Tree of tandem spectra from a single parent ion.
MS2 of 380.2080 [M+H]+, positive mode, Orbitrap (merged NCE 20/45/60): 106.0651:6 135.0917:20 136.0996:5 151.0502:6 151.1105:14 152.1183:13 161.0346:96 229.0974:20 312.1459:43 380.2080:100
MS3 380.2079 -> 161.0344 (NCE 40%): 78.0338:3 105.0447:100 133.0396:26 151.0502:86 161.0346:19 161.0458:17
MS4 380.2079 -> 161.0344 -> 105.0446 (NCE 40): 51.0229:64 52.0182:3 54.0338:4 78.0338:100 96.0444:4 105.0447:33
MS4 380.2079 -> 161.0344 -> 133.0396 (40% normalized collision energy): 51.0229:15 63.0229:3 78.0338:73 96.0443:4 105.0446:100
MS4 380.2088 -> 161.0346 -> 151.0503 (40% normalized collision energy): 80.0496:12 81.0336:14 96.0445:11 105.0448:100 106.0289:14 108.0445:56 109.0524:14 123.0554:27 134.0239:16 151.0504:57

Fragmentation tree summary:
C21H26N5O2+ -(C13H21N3)-> C8H5N2O2+ -(C2O2)-> C6H5N2+
C21H26N5O2+ -(C13H21N3)-> C8H5N2O2+ -(CO)-> C7H5N2O+
formula: C21H25N5O2
smiles: CN(C)c1cc(CNC(=O)c2ccc3c(c2)[nH]c(=O)n3C2CCCC2)ccn1
